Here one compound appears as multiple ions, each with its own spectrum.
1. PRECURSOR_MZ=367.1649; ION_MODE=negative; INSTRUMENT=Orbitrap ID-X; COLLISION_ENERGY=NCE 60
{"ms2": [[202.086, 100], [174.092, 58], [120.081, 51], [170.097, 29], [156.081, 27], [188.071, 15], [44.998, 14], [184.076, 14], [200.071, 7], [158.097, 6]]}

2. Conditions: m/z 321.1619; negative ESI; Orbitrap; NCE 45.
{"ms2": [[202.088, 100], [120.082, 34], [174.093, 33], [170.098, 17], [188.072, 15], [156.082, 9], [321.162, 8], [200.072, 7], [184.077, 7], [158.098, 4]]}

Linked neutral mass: 322.1667 from 367.1649 as [M+HCOO]-, 322.1692 from 321.1619 as [M-H]-
Formula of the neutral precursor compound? C20H22N2O2. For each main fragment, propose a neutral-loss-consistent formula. from the [M-H]- precursor, 202.088 C12H12NO2-; 188.072 C11H10NO2-; 174.093 C11H12NO-; 170.098 C12H12N-; 120.082 C8H10N-. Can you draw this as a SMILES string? Cc1cccc(C)c1NC(=O)C1CC(=O)N(Cc2ccccc2)C1. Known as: 1-benzyl-N-(2,6-dimethylphenyl)-5-oxopyrrolidine-3-carboxamide.
